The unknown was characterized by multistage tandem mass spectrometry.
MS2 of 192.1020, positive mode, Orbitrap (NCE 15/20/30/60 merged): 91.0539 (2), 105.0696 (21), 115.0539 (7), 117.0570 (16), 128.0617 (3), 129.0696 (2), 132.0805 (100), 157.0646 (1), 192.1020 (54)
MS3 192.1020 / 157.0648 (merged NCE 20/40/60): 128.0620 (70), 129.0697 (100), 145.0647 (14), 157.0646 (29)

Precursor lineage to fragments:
C11H14NO2+, minus H5NO gives C11H9O+
How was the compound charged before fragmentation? [M+H]+
Identify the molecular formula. C11H13NO2
Structure, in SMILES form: O=C(O)CC1NCCc2ccccc21
